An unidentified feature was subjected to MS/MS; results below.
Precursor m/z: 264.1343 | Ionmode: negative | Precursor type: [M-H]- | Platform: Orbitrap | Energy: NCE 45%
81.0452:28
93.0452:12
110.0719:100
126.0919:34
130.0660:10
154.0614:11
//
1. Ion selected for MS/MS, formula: C13H18N3O3-
2. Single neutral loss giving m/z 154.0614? C7H10O
3. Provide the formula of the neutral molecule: C13H19N3O3
4. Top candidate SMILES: CC1(C)CC(C(=O)NC(Cc2cnc[nH]2)C(=O)O)C1
